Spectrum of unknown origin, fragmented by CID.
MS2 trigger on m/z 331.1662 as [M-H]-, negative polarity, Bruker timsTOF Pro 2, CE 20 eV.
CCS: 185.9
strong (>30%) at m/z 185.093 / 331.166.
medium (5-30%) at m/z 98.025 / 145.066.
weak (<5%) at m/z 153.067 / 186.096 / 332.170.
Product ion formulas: 185.093 C8H13N2O3-, 145.066 C10H9O-, 98.025 C4H4NO2-. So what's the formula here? C18H24N2O4. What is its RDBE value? 8. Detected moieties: amide, lactam, alcohol, methoxy, benzene ring. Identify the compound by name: N-[2-(hydroxymethyl)-2,3-dihydro-1H-inden-2-yl]-1-(2-methoxyethyl)-5-oxopyrrolidine-3-carboxamide. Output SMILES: COCCN1CC(C(=O)NC2(CO)Cc3ccccc3C2)CC1=O.
